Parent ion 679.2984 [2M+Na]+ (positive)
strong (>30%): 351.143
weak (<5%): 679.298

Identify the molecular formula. C17H20N4O3
Key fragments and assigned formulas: 351.143 C17H20N4NaO3+
Instrument: Bruker timsTOF Pro 2
Which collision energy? 20/40/60 eV combined
Collision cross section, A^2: 246.8
